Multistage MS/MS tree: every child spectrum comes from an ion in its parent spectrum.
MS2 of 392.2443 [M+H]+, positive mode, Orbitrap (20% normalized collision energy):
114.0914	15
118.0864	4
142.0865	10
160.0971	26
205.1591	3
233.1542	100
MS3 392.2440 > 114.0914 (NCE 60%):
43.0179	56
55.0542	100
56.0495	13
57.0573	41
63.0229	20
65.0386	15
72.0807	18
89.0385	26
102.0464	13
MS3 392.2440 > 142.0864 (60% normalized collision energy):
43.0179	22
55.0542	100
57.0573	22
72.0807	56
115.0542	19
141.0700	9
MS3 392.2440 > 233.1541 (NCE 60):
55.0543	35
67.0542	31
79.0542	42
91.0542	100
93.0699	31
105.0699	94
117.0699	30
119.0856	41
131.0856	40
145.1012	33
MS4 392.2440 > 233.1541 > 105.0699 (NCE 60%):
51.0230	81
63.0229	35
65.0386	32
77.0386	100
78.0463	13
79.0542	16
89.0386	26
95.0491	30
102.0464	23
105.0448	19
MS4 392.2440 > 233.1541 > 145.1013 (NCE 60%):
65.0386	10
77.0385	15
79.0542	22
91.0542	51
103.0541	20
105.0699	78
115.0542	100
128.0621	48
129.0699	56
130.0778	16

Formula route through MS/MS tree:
C22H34NO5+ -(C16H22O4)-> C6H12NO+
C22H34NO5+ -(C15H22O3)-> C7H12NO2+
C22H34NO5+ -(C7H13NO3)-> C15H21O2+ -(C7H12O2)-> C8H9+
C22H34NO5+ -(C7H13NO3)-> C15H21O2+ -(C4H8O2)-> C11H13+
Q: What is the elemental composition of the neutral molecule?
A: C22H33NO5
Q: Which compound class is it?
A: Organoheterocyclic compounds / Naphthofurans
Q: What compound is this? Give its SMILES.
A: C(NC(C)=O)(C(=O)OC1CCC(C)(C)C2CCC3=C(COC3=O)C12C)C(C)C
Q: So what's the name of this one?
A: Purpuride
Q: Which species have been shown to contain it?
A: Penicillium purpurogenum
